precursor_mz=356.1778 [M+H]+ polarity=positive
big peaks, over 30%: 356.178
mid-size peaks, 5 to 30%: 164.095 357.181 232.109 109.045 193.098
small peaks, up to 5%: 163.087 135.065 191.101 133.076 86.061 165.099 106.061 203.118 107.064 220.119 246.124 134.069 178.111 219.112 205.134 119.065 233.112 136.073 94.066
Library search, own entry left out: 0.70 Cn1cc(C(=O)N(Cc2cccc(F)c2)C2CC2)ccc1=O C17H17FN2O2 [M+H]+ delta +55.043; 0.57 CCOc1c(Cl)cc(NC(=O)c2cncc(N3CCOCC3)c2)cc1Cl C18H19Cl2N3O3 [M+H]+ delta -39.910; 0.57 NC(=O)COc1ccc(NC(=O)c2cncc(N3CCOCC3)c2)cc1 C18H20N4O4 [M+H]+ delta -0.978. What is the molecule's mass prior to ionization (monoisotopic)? 355.1696. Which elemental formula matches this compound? C20H22FN3O2. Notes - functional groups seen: amide; benzene ring; pyridine; morpholine; aryl fluoride. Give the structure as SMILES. O=C(c1cncc(N2CCOCC2)c1)N(Cc1ccccc1F)C1CC1. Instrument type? Bruker timsTOF Pro 2. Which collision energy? 20/40/60 eV combined. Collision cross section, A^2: 188.6.
